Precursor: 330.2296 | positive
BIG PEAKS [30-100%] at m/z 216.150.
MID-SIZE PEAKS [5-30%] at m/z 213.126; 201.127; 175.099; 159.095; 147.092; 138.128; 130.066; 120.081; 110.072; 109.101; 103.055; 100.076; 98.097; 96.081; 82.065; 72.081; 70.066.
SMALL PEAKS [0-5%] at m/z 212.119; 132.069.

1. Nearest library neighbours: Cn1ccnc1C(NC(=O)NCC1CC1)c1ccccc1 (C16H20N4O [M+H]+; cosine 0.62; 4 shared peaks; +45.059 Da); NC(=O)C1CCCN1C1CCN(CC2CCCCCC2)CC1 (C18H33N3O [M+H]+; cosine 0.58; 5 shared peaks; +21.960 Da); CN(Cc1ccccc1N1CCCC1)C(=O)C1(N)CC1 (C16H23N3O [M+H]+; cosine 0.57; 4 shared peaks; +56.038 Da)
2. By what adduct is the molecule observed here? [M+H]+
3. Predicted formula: C18H27N5O
4. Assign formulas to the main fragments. 175.099 C9H11N4+, 138.128 C9H16N+, 120.081 C8H10N+, 109.101 C8H13+, 100.076 C5H10NO+, 98.097 C6H12N+, 82.065 C5H8N+, 72.081 C4H10N+
5. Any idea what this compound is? N-{[1-(2,6-dimethylphenyl)-1H-1,2,3,4-tetrazol-5-yl]methyl}-2,2,5,5-tetramethyloxolan-3-amine
6. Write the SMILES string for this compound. c1ccc(C)c(-n2nnnc2CNC2CC(C)(C)OC2(C)C)c1C
7. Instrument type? Bruker timsTOF Pro 2
8. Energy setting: 40 eV
9. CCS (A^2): 178.3
